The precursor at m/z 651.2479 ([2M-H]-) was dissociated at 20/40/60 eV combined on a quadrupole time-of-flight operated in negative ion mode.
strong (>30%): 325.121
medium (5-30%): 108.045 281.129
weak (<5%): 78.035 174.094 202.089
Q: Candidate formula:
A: C18H18N2O4
Q: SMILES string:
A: O=C(O)c1ccc(C(=O)N2CCC(OCc3ccncc3)C2)cc1
